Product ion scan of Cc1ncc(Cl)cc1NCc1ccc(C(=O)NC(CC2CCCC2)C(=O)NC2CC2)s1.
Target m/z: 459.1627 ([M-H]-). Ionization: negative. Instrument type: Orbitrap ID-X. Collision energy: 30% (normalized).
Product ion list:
> 30 %: 221.1288
5–30 %: 237.0252 305.1326 141.0218
≤ 5 %: 138.0428 41.9980 193.1338
